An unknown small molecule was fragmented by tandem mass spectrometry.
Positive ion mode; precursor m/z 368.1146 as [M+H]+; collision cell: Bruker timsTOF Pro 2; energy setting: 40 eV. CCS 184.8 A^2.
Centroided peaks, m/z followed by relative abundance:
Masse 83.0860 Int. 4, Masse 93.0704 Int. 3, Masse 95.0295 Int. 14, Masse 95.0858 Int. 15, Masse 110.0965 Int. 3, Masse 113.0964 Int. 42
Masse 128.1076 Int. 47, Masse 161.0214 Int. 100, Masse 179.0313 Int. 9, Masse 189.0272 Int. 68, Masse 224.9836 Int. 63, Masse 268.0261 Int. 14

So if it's [M+H]+, the molecule itself is 368.1146 - 1.0073 = 367.1073 Da.
Accurate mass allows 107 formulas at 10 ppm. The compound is C15H20F3NO4S (+2.2 ppm, 5 rings plus double bonds).
Major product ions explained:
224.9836 C7H4F3O3S+, loss of C8H17NO
161.0214 C7H4F3O+, loss of C8H17NO3S
128.1076 C7H14NO+, loss of C8H7F3O3S
113.0964 C7H13O+, loss of C8H8F3NO3S
95.0858 C7H11+, loss of C8H10F3NO4S
Structure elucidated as CN(CCC1CCOCC1)S(=O)(=O)c1cccc(OC(F)(F)F)c1; its formula is C15H20F3NO4S.
